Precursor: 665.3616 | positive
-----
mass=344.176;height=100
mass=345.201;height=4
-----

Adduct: [2M+Na]+
Formula: C17H27N3OS
Instrument: Bruker timsTOF Pro 2
Collision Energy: 20 eV
Ccs: 258.0
